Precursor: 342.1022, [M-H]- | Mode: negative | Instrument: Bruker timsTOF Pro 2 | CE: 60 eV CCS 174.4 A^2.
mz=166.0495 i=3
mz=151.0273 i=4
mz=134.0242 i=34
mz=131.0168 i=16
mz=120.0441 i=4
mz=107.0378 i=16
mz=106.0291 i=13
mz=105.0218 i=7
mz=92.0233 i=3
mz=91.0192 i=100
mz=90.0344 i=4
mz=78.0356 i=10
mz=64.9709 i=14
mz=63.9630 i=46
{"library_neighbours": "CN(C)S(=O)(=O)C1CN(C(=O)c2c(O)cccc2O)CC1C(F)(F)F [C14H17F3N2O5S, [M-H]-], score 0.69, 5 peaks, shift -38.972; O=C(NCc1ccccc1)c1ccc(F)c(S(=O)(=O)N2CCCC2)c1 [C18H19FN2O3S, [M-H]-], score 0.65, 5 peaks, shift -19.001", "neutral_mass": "343.1090", "candidate_formulas": "C11H17F4N5OS (+1.4 ppm), C15H21NO6S (+1.5 ppm), C12H20ClF2N3O4 (-4.6 ppm), C19H21NOS2 (+8.8 ppm); 70 CHNOPSFCl formulas within 10 ppm", "formula": "C15H21NO6S", "rdbe": "6", "smiles": "CCOC(CS(=O)(=O)Nc1c(O)cccc1C(=O)OC)C1CC1"}
